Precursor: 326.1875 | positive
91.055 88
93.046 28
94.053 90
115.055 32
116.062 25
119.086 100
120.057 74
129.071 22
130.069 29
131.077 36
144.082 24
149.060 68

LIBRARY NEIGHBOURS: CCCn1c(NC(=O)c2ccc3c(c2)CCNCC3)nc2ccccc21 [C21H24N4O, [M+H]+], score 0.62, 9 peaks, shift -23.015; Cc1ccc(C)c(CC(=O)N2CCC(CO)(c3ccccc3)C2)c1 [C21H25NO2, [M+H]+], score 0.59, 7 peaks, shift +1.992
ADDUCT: [M+H]+
NEUTRAL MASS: 325.1790
FORMULA: C19H23N3O2
DIAGNOSTIC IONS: 91.055 = benzyl/tropylium
GROUPS: amide, benzene ring, morpholine
SMILES: N1(C(=O)c2ccc(C)nn2)CC(c2cc(C)ccc2C)OCC1C
INSTRUMENT: Bruker timsTOF Pro 2
COLLISION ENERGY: 60 eV
CCS: 172.5
